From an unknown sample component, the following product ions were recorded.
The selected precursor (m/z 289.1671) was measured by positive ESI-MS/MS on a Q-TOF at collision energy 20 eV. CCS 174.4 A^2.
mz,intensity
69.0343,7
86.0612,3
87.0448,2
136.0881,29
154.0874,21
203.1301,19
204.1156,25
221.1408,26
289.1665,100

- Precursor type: [M+H]+
- Formula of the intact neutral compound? C15H20N4O2
- Known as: 4-(cyclopropylformamido)-N-(2-cyclopropylpyrimidin-5-yl)butanamide
- Elucidated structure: C1CC1c1ncc(NC(=O)CCCNC(=O)C2CC2)cn1
